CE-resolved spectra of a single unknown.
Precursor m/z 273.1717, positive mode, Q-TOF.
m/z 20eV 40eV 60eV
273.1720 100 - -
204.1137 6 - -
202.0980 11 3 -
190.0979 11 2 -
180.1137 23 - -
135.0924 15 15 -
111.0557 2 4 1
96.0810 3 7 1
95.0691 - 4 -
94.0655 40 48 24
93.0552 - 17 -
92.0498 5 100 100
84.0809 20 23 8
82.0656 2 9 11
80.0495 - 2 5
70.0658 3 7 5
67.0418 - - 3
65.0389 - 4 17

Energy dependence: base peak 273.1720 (C15H21N4O+) at low CE -> 92.0498 (C6H6N+) at high CE.
{"adduct": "[M+H]+", "formula": "C15H20N4O", "smiles": "c1cncc(CN(Cc2ccon2)CC2CCNC2)c1", "name": "[(1,2-oxazol-3-yl)methyl][(pyridin-3-yl)methyl][(pyrrolidin-3-yl)methyl]amine"}
